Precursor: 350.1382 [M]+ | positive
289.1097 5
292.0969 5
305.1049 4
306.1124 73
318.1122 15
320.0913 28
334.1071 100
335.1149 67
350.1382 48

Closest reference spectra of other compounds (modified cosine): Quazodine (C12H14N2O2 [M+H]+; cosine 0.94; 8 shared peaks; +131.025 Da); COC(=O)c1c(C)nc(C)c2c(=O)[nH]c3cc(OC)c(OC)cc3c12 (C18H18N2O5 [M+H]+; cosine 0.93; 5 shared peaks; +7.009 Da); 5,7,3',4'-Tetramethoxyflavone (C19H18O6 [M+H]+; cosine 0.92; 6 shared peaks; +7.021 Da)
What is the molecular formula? C21H20NO4+
Q: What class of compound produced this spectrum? Alkaloids and derivatives > Protoberberine alkaloids and derivatives
Which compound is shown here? 13-Methylberberine
What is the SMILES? COc1ccc2c(C)c3[n+](cc2c1OC)CCc1cc2c(cc1-3)OCO2
Documented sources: Corydalis solida
Instrument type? Orbitrap ID-X
Energy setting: NCE 45
